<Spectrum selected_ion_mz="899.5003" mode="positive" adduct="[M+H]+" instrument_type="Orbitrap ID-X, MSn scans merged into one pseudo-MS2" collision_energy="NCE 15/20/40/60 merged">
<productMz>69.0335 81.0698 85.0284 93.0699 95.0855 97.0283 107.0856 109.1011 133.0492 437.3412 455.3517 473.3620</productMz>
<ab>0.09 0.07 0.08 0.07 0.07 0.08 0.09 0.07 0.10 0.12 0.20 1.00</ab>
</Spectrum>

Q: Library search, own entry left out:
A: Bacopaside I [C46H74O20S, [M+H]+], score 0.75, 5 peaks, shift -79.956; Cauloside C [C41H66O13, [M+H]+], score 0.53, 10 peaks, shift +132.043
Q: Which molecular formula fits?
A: C46H74O17
Q: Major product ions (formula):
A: 473.3620 C30H49O4+, 455.3517 C30H47O3+, 437.3412 C30H45O2+
Q: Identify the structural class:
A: Prenol lipids
Q: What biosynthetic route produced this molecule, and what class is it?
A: Terpenoids; Triterpenoids
Q: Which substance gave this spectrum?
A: Bacopasaponin C
Q: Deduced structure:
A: CC(C)=CC1COC23CC4(CO2)C(CCC2C5(C)CCC(OC6OCC(O)C(OC7OC(CO)C(O)C(O)C7O)C6OC6OC(CO)C(O)C6O)C(C)(C)C5CCC24C)C3C1(C)O
